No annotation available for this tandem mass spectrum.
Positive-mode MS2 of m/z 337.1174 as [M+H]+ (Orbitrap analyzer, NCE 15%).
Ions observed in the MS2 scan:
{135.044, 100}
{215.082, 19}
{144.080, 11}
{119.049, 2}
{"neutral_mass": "336.1110", "precursor_ion": "C19H17N2O4+", "fragments": "215.082 C12H11N2O2+; 144.080 C10H10N+; 135.044 C8H7O2+", "formula": "C19H16N2O4", "rdbe": "13", "smiles": "Cc1ccc(-c2cc(C(=O)NCc3ccc4c(c3)OCO4)no2)cc1"}
